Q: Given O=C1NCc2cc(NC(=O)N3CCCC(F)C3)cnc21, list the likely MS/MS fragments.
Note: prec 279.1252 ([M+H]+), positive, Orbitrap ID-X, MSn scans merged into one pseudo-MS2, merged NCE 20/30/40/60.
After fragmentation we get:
MZ         Relative % annotation
78.0337    11         C5H4N+
104.0868   10         C5H11FN+
105.0446   8          C6H5N2+
121.0395   10         C6H5N2O+
134.0474   8          C7H6N2O+
148.0503   20         C7H6N3O+
176.0454   100        C8H6N3O2+
279.1252   11         C13H16FN4O2+
